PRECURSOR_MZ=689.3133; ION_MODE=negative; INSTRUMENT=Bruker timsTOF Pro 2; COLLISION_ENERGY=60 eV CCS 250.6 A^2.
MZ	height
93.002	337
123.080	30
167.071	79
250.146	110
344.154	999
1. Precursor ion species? [2M-H]-
2. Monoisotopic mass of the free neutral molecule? 345.1610
3. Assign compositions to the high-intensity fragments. 344.154 C16H26NO5S-, 250.146 C14H20NO3-, 167.071 C9H11O3-, 123.080 C8H11O-, 93.002 C2H5O2S-
4. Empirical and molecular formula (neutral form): C16H27NO5S
5. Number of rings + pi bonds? 4
6. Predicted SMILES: CCS(=O)(=O)C1CCN(C(=O)CC2(CC(=O)O)CCCC2)CC1
